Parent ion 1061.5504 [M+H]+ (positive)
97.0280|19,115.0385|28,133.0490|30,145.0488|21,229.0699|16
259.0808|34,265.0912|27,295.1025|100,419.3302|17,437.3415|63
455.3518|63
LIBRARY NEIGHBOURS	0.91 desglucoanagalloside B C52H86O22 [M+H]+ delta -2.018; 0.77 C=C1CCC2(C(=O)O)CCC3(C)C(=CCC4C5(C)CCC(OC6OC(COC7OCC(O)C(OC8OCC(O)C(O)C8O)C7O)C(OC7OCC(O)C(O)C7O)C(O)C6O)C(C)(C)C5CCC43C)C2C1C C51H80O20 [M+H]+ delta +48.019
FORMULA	C52H84O22
FRAGMENTS	455.3518 C30H47O3+; 437.3415 C30H45O2+; 295.1025 C11H19O9+
RDBE	11
GROUPS	aldehyde; alcohol; glycoside
SMILES	CC1(C=O)CCC23COC4(CCC5C6(C)CCC(OC7OCC(OC8OC(CO)C(O)C(O)C8OC8OCC(O)C(O)C8O)C(O)C7OC7OC(CO)C(O)C(O)C7O)C(C)(C)C6CCC5(C)C4(C)CC2O)C3C1
NAME	Ardisiacrispin A
REPORTED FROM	Cyclamen coum, Ardisia crenata, Cyclamen repandum, among others
INSTRUMENT	Orbitrap ID-X
COLLISION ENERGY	20% (normalized)
